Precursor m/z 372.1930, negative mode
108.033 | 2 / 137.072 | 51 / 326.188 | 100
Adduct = [M+HCOO]-
Formula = C19H25N3O2
Fragments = 326.188 C19H24N3O2-, 137.072 C7H9N2O-
Neutral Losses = CH2O2 (formic acid from the adduct) to 326.188
Groups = urea; benzene ring; pyridine
Smiles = CCn1cc(NC(=O)NC(C)(C)CCc2ccccc2)ccc1=O
Instrument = Bruker timsTOF Pro 2
Collision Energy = 20 eV
Ccs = 198.9
